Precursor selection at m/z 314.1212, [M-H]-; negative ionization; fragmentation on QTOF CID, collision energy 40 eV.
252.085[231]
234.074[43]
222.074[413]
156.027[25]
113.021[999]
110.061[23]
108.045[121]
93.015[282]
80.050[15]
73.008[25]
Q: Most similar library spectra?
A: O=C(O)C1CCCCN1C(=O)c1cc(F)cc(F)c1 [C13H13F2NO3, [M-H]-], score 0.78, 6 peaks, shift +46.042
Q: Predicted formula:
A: C15H19F2NO4
Q: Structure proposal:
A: O=C(NCC1(OCCO)CCOCC1)c1cc(F)cc(F)c1
